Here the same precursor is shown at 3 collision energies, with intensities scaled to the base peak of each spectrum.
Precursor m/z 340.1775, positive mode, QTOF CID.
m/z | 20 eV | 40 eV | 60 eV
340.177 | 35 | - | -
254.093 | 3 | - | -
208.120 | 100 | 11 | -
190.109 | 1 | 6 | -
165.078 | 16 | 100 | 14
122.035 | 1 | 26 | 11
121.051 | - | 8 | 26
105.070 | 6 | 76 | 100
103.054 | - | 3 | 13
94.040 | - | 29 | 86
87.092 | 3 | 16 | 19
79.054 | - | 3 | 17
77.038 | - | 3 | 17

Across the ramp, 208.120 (C9H14N5O+) is the base peak at the low end and 105.070 (C8H9+) at the high end.
Adduct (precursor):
[M+H]+
Major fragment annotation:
208.120 C9H14N5O+, 165.078 C7H9N4O+, 122.035 C5H4N3O+, 121.051 C5H5N4+, 105.070 C8H9+, 103.054 C8H7+, 94.040 C4H4N3+, 87.092 C4H11N2+
So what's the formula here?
C18H21N5O2
Q: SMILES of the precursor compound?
Cc1ccc(CC(=O)N2CCN(C(=O)c3nccnc3N)CC2)cc1
Which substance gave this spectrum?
1-[4-(3-aminopyrazine-2-carbonyl)piperazin-1-yl]-2-(4-methylphenyl)ethan-1-one
